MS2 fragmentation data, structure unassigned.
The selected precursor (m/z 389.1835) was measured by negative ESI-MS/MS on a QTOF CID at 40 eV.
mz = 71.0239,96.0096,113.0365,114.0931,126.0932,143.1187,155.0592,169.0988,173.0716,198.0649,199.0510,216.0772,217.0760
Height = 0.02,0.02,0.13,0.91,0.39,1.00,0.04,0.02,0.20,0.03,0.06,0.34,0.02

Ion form [M+HCOO]-; neutral M computed as 389.1835 - 44.9982 = 344.1853.
With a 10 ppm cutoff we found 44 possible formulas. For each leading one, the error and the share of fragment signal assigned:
C18H24N4O3 +1.3 ppm, 99%
C12H25N8O2P +4.3 ppm, 100%
C13H24F4N4O2 +5.1 ppm, 100%
C18H24N4O3 and C12H25N8O2P tie on the fragments. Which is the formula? C18H24N4O3 (+1.3 ppm, RDBE 9).
Fragments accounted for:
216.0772 C11H10N3O2-, loss of C8H15NO3
199.0510 C11H7N2O2-, loss of C8H18N2O3
173.0716 C10H9N2O-, loss of C9H16N2O4
143.1187 C7H15N2O-, loss of C12H10N2O4
126.0932 C7H12NO-, loss of C12H13N3O4
114.0931 C6H12NO-, loss of C13H13N3O4
113.0365 C4H5N2O2-, loss of C15H20N2O3
The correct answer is N-(butan-2-yl)-3-({[(3-phenyl-1,2-oxazol-5-yl)methyl]carbamoyl}amino)propanamide, C18H24N4O3, SMILES CCC(C)NC(=O)CCNC(=O)NCc1cc(-c2ccccc2)no1.
